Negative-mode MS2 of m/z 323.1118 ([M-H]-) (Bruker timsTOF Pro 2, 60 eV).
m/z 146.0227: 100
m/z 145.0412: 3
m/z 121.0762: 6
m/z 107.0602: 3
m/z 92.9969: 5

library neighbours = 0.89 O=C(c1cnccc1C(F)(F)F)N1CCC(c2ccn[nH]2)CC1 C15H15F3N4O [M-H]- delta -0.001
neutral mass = 324.1198
candidate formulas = C11H22FN4O2PS (+1.7 ppm), C15H15F3N4O (-2.2 ppm), C17H19ClF2N2 (-4.3 ppm), C8H20F3N4O4P (+5.1 ppm); 58 CHNOPSFCl formulas within 10 ppm
formula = C15H15F3N4O
groups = amide; pyridine; piperidine; imidazole; trifluoromethyl
name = 3-[4-(1H-imidazol-2-yl)piperidine-1-carbonyl]-2-(trifluoromethyl)pyridine
smiles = O=C(c1cccnc1C(F)(F)F)N1CCC(c2ncc[nH]2)CC1
